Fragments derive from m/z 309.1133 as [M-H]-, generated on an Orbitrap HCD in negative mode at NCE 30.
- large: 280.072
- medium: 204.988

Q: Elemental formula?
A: C19H18O4
Q: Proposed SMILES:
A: CCOc1cc(-c2ccc(O)cc2)cc(=O)c2c(C)oc(C)c12
